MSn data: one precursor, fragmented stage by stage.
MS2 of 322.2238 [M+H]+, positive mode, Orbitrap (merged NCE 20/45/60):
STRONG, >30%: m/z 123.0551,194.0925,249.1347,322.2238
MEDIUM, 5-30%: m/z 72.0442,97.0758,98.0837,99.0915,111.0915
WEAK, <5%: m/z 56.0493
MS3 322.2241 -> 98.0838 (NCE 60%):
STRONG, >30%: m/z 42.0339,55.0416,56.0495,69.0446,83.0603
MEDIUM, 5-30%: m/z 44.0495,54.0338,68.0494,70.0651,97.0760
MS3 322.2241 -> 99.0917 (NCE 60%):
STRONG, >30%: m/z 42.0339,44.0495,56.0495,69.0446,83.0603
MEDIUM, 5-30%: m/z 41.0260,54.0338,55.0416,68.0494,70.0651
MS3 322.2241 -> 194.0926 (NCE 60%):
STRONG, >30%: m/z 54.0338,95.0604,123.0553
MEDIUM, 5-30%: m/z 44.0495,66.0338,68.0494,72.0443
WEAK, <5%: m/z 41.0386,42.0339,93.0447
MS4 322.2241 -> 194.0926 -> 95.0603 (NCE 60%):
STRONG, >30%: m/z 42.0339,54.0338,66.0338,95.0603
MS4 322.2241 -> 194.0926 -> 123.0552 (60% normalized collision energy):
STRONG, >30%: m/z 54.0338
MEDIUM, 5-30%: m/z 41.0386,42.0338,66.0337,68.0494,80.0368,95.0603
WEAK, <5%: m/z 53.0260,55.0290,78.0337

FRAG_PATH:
C16H28N5O2+ -(C11H18N3O2)-> C5H10N2+
C16H28N5O2+ -(C11H17N3O2)-> C5H11N2+
C16H28N5O2+ -(C7H16N2)-> C9H12N3O2+ -(C4H5NO2)-> C5H7N2+
C16H28N5O2+ -(C7H16N2)-> C9H12N3O2+ -(C3H5NO)-> C6H7N2O+
1. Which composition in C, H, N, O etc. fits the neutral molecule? C16H27N5O2
2. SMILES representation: Cc1cc(C(=O)N2CCN(C)CC2)nn1CC(=O)NCC(C)C
